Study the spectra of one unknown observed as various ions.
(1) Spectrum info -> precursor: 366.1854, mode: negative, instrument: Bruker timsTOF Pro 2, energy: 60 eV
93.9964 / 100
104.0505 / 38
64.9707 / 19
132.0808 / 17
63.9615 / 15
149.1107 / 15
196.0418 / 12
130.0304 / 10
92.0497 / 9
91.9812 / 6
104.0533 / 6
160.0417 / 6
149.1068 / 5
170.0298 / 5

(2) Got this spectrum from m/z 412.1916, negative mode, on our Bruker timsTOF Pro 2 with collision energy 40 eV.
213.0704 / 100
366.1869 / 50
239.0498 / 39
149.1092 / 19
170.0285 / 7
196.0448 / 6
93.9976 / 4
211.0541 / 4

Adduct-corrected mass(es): 367.1927 from 366.1854 as [M-H]-; 367.1934 from 412.1916 as [M+HCOO]-.
{"formula": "C18H29N3O3S", "fragments": "from the [M+HCOO]- precursor, 366.1869 C18H28N3O3S-, 239.0498 C10H11N2O3S-, 213.0704 C9H13N2O2S-, 170.0285 C7H8NO2S-, 149.1092 C9H13N2-", "smiles": "CNS(=O)(=O)c1cccc(C(C)NC(=O)NC2CCC(C)(C)CC2)c1"}
